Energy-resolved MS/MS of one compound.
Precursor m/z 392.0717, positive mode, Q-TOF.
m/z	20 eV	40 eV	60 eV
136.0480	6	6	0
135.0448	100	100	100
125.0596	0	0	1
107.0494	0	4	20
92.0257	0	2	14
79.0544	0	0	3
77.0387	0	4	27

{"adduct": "[M+H]+", "fragments": "107.0494 C7H7O+; 77.0387 C6H5+", "formula": "C17H14FN3O5S", "smiles": "COc1ccc(C(=O)Oc2cc(N)n(S(=O)(=O)c3cccc(F)c3)n2)cc1"}
